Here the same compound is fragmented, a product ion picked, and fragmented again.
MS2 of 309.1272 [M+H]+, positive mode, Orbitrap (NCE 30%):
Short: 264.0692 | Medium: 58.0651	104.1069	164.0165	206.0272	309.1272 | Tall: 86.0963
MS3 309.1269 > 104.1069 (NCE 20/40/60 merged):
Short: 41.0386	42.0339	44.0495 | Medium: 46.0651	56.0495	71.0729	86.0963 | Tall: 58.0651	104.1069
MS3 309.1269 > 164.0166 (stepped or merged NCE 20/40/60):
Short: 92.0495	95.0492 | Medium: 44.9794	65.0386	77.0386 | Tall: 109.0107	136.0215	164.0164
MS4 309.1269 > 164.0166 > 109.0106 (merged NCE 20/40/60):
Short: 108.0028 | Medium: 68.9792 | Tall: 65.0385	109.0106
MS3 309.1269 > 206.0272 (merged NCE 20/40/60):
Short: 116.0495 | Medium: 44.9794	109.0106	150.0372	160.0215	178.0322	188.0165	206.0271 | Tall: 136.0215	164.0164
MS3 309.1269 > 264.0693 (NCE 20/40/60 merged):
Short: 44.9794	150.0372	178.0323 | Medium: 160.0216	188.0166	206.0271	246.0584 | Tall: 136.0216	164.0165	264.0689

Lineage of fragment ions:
C15H21N2O3S+ -(C10H7NO2S)-> C5H14NO+
C15H21N2O3S+ -(C7H15NO2)-> C8H6NOS+ -(C2HNO)-> C6H5S+
C15H21N2O3S+ -(C5H13NO)-> C10H8NO2S+
C15H21N2O3S+ -(C2H7N)-> C13H14NO3S+
Which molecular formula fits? C15H20N2O3S. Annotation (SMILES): CN(C)CCCOC(=O)CC1Sc2ccccc2NC1=O.
